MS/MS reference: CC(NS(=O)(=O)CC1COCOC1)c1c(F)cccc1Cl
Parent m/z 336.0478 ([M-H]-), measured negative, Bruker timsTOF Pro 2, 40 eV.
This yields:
Weak, ≤ 5 %:
63.9614 [O2S-]	158.0269	176.0394	207.0579
Medium, 5–30 %:
77.9772	104.9901	105.9972 [C2H4NO2S-]	128.9918 [C6H3ClF-]	165.0216 [C5H9O4S-]	191.9706 [C6H4ClFNOS-]
Strong, > 30 %:
206.0497 [C7H12NO4S-]
